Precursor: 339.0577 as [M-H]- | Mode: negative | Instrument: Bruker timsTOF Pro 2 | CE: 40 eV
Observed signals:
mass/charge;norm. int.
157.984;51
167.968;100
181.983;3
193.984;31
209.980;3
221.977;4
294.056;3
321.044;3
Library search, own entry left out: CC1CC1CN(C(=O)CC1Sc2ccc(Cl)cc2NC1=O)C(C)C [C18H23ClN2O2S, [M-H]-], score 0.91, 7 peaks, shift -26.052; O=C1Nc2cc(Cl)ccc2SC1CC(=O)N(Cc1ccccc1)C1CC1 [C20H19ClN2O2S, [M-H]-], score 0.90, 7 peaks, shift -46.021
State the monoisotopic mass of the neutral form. 340.0648
From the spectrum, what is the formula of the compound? C15H17ClN2O3S
Fragment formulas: 321.044 C15H14ClN2O2S-, 221.977 C10H5ClNOS-, 193.984 C9H5ClNS-, 167.968 C7H3ClNS-, 157.984 C6H5ClNS-
In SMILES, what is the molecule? O=C1Nc2cc(Cl)ccc2SC1CC(=O)N1CCOCC1C
